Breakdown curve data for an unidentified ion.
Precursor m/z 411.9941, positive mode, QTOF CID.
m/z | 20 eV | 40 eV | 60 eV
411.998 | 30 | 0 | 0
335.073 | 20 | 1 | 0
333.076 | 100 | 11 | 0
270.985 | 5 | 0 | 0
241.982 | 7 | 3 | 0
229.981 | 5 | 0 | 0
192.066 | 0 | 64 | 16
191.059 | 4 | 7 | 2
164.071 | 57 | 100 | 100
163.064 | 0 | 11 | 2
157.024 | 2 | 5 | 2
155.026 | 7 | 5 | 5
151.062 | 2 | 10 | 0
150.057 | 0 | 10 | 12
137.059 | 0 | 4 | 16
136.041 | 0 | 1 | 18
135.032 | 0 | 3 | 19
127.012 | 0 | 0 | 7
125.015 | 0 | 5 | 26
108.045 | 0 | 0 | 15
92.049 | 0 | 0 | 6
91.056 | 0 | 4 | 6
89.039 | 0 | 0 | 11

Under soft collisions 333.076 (C17H16ClNO4+) leads; under hard collisions 164.071 (C9H10NO2+) leads.
1. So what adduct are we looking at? [M+H]+
2. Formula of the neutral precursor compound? C17H15BrClNO4
3. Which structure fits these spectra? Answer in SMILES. Cc1cc(OCC(=O)Nc2cc3c(cc2Br)OCCO3)ccc1Cl
